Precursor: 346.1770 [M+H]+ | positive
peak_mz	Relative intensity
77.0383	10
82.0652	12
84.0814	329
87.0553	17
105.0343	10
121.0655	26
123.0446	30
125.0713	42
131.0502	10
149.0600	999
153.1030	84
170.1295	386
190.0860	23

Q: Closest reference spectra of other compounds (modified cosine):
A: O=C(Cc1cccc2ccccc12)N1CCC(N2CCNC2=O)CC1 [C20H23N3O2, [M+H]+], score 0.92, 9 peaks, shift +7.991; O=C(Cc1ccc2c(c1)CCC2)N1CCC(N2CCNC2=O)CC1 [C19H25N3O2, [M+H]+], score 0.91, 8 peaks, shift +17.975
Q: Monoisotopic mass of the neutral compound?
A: 345.1689
Q: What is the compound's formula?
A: C18H23N3O4
Q: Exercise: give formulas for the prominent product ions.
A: 170.1295 C8H16N3O+; 153.1030 C8H13N2O+; 149.0600 C9H9O2+; 125.0713 C6H9N2O+; 123.0446 C7H7O2+; 84.0814 C5H10N+
Q: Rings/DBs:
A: 9
Q: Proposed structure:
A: O=C(Cc1ccc2c(c1)OCCO2)N1CCC(N2CCNC2=O)CC1
Q: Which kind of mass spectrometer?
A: Bruker timsTOF Pro 2
Q: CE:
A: 40 eV
Q: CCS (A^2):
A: 181.4
